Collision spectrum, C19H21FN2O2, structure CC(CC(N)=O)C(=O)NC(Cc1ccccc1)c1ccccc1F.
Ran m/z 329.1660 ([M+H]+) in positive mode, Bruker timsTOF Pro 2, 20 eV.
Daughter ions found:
(114.056,45), (179.088,3), (199.092,100), (216.122,2), (312.140,19)
